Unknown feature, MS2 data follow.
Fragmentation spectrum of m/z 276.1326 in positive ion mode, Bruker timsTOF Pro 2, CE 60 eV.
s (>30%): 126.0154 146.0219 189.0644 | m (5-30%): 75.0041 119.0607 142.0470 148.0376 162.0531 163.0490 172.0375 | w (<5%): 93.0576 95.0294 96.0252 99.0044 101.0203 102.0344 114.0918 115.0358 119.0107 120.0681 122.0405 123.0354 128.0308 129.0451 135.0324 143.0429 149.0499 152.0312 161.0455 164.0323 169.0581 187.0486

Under [M+H]+, neutral M equals 276.1326 - 1.0073 = 275.1253 Da.
Exam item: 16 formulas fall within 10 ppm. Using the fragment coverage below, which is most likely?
C12H16F3N3O +2.8 ppm, 87%
C10H13N9O +3.7 ppm, 66%
C9H17N5O5 +8.6 ppm, 76%
Preferred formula C12H16F3N3O -- +2.8 ppm, RDBE 5, strongest fragment support.
Assigned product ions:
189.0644 C8H8F3N2+, loss of morpholine (C4H9NO)
172.0375 C8H5F3N+, loss of C4H12N2O
163.0490 C6H6F3N2+, loss of C6H11NO
148.0376 C6H5F3N+, loss of C6H12N2O
146.0219 C6H3F3N+, loss of C6H14N2O
126.0154 C6H2F2N+, loss of C6H15FN2O
119.0607 C7H7N2+, loss of C5H10F3NO
The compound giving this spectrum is N-[2-(morpholin-4-yl)ethyl]-5-(trifluoromethyl)pyridin-2-amine, C12H16F3N3O, SMILES n1cc(C(F)(F)F)ccc1NCCN1CCOCC1.
